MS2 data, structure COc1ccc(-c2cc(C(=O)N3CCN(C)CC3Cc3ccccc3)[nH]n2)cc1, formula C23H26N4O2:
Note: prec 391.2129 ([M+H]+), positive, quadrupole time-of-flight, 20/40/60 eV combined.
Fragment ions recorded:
- Dominant [> 30 %]: 146.061,201.067,244.108,391.214
- Intermediate [5–30 %]: 91.054,98.084,117.069,173.071,185.059,191.155,200.082,258.124
- Minor [≤ 5 %]: 115.054,148.112,186.048,348.171
CCS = 204.0
